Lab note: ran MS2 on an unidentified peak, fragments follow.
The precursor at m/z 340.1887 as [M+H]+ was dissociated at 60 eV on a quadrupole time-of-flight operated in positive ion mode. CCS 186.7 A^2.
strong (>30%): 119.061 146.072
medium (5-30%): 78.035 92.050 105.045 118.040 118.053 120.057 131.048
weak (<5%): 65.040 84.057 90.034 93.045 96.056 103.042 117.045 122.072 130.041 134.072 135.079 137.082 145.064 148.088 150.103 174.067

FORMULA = C17H21N7O
SMILES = Cc1cc(C(=O)N2CCCCC2c2n[nH]c(C)n2)c2cnn(C)c2n1
